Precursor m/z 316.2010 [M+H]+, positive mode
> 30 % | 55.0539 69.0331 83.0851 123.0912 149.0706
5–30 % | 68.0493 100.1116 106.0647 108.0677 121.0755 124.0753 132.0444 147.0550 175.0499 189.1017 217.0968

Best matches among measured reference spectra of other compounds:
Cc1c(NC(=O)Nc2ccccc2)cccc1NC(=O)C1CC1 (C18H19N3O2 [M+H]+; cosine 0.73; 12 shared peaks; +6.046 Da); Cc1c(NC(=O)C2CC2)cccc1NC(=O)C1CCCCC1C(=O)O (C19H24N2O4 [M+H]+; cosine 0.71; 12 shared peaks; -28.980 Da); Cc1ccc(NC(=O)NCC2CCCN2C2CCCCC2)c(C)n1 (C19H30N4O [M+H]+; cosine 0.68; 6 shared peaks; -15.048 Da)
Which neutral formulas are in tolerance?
C18H25N3O2 (-3.0 ppm), C9H27FN7O2P (-3.4 ppm), C10H27ClFN7O (-3.9 ppm); 9 CHNOPSFCl formulas within 5 ppm
Top-ranked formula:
C18H25N3O2
Identify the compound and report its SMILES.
Cc1ccc(NC(=O)NC2CCCCC2)cc1NC(=O)C1CC1
Instrument:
Orbitrap ID-X
Collision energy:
NCE 60%
